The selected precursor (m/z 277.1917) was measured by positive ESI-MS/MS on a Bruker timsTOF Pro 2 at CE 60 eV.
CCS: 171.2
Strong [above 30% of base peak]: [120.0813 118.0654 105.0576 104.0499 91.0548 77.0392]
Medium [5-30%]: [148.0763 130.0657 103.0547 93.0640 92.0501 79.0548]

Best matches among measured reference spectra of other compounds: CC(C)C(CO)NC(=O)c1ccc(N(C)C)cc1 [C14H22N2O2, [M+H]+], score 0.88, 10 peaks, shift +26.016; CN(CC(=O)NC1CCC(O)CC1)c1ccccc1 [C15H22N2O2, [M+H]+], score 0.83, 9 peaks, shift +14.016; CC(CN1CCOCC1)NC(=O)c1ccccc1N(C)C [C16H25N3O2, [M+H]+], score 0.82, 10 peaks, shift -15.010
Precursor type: [M+H]+
What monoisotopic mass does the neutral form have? 276.1838
Formulas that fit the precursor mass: C9H24N8S (-0.1 ppm), C13H25FN2O3 (-1.8 ppm), C16H24N2O2 (+2.3 ppm), C9H21FN8O (+7.9 ppm), C13H28N2O2S (-9.9 ppm); 8 CHNOPSFCl formulas within 10 ppm
Molecular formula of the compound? C16H24N2O2
Fragment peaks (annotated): 104.0499 C7H6N+; 91.0548 C7H7+; 77.0392 C6H5+
What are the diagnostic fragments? 77.0392 = phenyl
What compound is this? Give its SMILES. CC(C)OC1CC(NC(=O)c2ccccc2N(C)C)C1
What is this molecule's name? 2-(dimethylamino)-N-[(1s,3s)-3-(propan-2-yloxy)cyclobutyl]benzamide
